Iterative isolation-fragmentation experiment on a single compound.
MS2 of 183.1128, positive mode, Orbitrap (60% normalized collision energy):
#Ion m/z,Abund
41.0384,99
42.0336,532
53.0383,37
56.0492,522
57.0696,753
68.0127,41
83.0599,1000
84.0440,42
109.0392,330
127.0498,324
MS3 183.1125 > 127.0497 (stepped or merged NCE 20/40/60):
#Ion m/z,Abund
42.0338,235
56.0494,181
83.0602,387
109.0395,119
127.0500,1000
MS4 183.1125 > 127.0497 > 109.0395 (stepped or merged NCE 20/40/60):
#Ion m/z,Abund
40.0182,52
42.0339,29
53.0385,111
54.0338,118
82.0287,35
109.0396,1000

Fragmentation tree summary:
C9H15N2O2+ -(C4H8)-> C5H7N2O2+ -(H2O)-> C5H5N2O+
{"adduct": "[M+H]+", "formula": "C9H14N2O2", "smiles": "Cc1c(C(=O)O)cnn1C(C)(C)C"}
